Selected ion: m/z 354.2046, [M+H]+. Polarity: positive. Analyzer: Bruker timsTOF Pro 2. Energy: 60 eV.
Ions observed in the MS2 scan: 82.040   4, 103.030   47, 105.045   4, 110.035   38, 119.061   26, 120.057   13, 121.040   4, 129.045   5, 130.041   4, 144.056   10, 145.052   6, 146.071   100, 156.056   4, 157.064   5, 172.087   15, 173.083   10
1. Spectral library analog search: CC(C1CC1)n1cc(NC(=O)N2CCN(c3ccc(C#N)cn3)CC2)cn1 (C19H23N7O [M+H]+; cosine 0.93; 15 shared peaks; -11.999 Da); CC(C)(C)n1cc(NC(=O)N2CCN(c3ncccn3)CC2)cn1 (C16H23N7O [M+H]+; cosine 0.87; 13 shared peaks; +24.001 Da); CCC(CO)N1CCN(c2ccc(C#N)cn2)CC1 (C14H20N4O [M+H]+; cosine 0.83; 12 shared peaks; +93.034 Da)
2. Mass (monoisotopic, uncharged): 353.1964
3. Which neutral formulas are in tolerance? C15H32NO6P (+1.7 ppm), C18H23N7O (+2.6 ppm), C14H31N3O5S (-3.2 ppm); 34 CHNOPSFCl formulas within 10 ppm
4. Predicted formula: C18H23N7O
5. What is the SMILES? c1(N2CCN(C(=O)Nc3cnn(CC(C)C)c3)CC2)ccc(C#N)cn1
